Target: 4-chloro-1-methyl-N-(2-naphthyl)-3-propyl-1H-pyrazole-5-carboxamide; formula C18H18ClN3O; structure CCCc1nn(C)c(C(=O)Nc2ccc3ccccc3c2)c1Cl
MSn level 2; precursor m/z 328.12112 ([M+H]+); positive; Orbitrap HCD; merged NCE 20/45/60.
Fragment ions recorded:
41.03863	0.03
43.05427	0.04
75.99471	0.05
90.01032	0.04
115.05409	0.16
117.02122	0.64
142.06497	0.24
143.00057	0.03
159.06813	0.44
165.04577	0.04
185.04754	0.29
328.12081	1.00
